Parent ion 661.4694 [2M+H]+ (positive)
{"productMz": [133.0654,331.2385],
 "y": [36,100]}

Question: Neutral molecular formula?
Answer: C20H30N2O2
Question: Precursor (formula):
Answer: C40H61N4O4+
Question: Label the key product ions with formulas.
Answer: 331.2385 C20H31N2O2+; 133.0654 C9H9O+
Question: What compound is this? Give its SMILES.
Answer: Cc1cccc(C(=O)N2CCC(CCN3CCOCC3)CC2)c1C
Question: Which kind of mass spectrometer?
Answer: Bruker timsTOF Pro 2
Question: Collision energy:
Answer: stepped 20/40/60 eV
Question: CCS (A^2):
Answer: 268.0
